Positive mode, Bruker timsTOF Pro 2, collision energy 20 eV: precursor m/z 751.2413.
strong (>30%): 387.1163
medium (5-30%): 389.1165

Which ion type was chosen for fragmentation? [2M+Na]+
So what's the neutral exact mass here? 364.1257
MolecularFormula: C18H21FN2O3S
